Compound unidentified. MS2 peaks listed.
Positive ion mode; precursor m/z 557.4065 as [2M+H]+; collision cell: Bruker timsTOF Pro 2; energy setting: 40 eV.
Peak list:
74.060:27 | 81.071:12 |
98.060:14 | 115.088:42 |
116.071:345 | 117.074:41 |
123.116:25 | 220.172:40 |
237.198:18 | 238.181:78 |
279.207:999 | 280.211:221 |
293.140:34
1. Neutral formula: C16H26N2O2
2. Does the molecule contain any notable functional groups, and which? amide
3. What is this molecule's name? N-(1-acetylazetidin-3-yl)-3,3-dicyclobutylpropanamide
4. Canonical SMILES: CC(=O)N1CC(NC(=O)CC(C2CCC2)C2CCC2)C1
